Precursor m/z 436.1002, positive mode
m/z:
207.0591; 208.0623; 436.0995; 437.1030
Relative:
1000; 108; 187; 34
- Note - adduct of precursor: [M+H]+
- Which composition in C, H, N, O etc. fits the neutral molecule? C19H21N3O5S2
- Label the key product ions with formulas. 207.0591 C10H11N2OS+
- List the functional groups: ester, sulfonamide, benzene ring, thiophene, pyrimidine
- In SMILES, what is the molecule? Cc1sc2nc(C(C)OC(=O)CCNS(=O)(=O)c3ccccc3)[nH]c(=O)c2c1C
- Which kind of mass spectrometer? Bruker timsTOF Pro 2
- Energy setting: 20 eV
- Collision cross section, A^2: 278.1
